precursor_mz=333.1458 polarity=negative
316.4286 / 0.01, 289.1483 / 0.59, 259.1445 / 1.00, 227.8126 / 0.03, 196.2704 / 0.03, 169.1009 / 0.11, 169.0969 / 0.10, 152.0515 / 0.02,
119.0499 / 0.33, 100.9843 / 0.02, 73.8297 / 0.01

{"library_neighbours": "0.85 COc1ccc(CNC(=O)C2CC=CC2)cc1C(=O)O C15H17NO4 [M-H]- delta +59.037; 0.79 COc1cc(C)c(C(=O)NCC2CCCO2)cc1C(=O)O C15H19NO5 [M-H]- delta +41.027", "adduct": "[M-H]-", "candidate_formulas": "C17H22N2O5 (+0.6 ppm), C14H26ClF3O3 (+2.5 ppm), C20H27ClS (+2.6 ppm), C12H23ClN6O3 (+3.2 ppm), C14H26N2O5S (-9.5 ppm); 50 CHNOPSFCl formulas within 10 ppm", "formula": "C17H22N2O5", "fragments": "259.1445 C15H19N2O2-; 119.0499 C8H7O-", "name": "2-methoxy-5-({[5-oxo-1-(propan-2-yl)pyrrolidin-3-yl]formamido}methyl)benzoic acid", "smiles": "c1(CNC(=O)C2CC(=O)N(C(C)C)C2)ccc(OC)c(C(=O)O)c1", "instrument": "Bruker timsTOF Pro 2", "collision_energy": "20 eV", "ccs": "190.3"}
